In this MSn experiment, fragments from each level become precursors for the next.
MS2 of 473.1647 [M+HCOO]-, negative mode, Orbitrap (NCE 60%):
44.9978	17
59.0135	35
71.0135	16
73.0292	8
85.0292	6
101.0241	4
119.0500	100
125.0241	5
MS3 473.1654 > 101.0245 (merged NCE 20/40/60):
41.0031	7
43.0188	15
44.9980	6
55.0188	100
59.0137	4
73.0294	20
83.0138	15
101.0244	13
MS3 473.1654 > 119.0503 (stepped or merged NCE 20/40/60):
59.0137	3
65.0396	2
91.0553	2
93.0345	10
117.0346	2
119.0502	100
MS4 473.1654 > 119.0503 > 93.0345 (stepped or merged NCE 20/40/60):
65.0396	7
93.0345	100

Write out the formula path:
C21H29O12- -(C17H24O9)-> C4H5O3-
C21H29O12- -(C13H22O11)-> C8H7O- -(C2H2)-> C6H5O-
1. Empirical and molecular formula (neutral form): C20H28O10
2. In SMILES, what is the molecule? O(CC1OC(Oc2ccc(C=C)cc2)C(O)C(O)C1O)C1OC(C)C(O)C(O)C1O
